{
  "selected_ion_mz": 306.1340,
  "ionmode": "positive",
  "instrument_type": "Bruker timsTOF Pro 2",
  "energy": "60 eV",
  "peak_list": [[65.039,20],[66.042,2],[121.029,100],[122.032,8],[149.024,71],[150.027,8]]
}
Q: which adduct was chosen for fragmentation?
[M+H]+
Monoisotopic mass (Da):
305.1263
Which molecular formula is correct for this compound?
C16H19NO5
What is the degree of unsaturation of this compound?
8
Structure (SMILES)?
CCOC(=O)C1(NC(=O)c2ccc3c(c2)OCO3)CCCC1
